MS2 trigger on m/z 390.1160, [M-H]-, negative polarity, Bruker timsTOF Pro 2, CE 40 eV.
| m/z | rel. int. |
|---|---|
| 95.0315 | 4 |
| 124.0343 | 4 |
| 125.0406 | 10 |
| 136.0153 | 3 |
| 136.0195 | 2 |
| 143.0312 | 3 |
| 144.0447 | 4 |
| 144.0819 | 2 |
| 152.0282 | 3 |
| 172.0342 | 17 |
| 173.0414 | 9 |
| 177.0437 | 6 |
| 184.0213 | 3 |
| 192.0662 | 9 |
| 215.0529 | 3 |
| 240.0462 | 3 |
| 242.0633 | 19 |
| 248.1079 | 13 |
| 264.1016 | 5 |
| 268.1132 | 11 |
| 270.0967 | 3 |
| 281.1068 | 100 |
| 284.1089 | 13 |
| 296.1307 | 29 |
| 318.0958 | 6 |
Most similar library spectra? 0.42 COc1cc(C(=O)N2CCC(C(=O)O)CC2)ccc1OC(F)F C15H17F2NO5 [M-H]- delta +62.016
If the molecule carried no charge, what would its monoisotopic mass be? 391.1231
Deduce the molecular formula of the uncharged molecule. C20H19F2NO5
Main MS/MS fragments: 296.1307 C18H18NO3-, 242.0633 C11H10F2NO3-, 172.0342 C8H6F2O2-
Double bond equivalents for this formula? 11
SMILES: N1(C(=O)c2ccc(OC)c(OC(F)F)c2)C(C(=O)O)CCC1c1ccccc1
Which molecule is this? (5S)-1-[3-(difluoromethoxy)-4-methoxybenzoyl]-5-phenylpyrrolidine-2-carboxylic acid
